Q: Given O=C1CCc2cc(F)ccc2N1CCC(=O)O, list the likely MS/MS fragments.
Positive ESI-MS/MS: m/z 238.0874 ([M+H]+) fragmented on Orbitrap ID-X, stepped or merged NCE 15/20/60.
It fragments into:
238.088	64
220.077	999
178.066	910
166.066	208
150.071	611
148.056	49
135.048	163
133.045	29
130.065	183
124.056	73
123.060	38
103.054	68
55.018	275
